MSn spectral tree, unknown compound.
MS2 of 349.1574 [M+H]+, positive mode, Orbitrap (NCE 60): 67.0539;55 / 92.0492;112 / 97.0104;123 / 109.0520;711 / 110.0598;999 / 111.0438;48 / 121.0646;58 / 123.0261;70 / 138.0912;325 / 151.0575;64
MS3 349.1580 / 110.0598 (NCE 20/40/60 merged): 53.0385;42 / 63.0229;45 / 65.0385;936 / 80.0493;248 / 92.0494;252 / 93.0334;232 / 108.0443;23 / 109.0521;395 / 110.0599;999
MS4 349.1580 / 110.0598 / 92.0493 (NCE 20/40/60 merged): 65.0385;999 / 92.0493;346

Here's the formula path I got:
C18H25N2O3S+, minus C12H17NO2S gives C6H8NO+, minus H2O gives C6H6N+
Q: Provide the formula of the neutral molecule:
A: C18H24N2O3S
Q: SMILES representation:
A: CCOc1ccccc1NC(=O)NCCC(CCO)c1cccs1
